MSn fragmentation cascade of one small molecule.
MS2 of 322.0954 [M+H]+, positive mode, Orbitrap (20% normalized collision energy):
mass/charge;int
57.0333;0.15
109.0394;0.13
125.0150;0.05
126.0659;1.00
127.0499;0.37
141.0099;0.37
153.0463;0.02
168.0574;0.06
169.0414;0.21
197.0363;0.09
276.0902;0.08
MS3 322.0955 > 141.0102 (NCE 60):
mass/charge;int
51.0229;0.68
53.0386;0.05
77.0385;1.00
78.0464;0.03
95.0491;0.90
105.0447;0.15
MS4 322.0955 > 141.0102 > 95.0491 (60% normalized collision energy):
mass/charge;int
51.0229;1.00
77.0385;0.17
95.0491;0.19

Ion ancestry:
C15H17ClN3O3+ -(C8H11N3O2)-> C7H6ClO+
Which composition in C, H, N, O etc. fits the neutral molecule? C15H16ClN3O3. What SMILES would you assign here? CCC(NC(=O)c1cc(C)[nH]n1)(C(=O)O)c1ccc(Cl)cc1.
